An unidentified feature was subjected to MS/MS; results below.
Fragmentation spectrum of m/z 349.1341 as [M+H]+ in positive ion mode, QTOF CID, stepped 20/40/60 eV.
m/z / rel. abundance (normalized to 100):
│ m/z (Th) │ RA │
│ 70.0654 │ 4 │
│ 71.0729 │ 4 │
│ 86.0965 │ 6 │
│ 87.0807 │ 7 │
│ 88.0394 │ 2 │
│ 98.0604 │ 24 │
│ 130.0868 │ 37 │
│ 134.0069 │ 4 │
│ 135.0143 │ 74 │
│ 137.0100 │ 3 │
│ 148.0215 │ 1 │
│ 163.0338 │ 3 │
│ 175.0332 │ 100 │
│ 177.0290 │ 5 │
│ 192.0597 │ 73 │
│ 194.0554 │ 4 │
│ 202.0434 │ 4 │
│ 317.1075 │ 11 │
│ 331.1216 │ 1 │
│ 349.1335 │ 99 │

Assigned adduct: [M+H]+. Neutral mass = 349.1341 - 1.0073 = 348.1268 Da.
Even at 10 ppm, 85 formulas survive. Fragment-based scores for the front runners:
C11H15F3N8O2 -0.5 ppm, 99%
C11H23F2N2O6P +1.8 ppm, 97%
C12H19F2N6O2P -2.0 ppm, 100%
C16H20N4O3S +3.5 ppm, 100%
C8H16F4N8O3 -3.8 ppm, 98%
No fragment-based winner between C16H20N4O3S and C12H19F2N6O2P; C16H20N4O3S is assigned (+3.5 ppm, RDBE 9).
With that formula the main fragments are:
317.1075 C15H17N4O2S+, loss of methanol (CH4O)
192.0597 C9H10N3S+, loss of C7H11NO3
175.0332 C9H7N2S+, loss of C7H14N2O3
130.0868 C6H12NO2+, loss of C10H9N3OS
98.0604 C5H8NO+, loss of C11H13N3O2S
87.0807 C5H11O+, loss of C11H10N4O2S
86.0965 C5H12N+, loss of C11H9N3O3S
Which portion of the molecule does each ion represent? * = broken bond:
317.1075 *C(=O)NC(C(=O)NCc1nc(-c2ccccn2)cs1)C(C)C
192.0597 *NCc1nc(-c2ccccn2)cs1
175.0332 *Cc1nc(-c2ccccn2)cs1
130.0868 *C(NC(=O)OC)C(C)C
Pretty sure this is c1ccnc(-c2csc(CNC(=O)C(NC(=O)OC)C(C)C)n2)c1 - formula checks out as C16H20N4O3S.
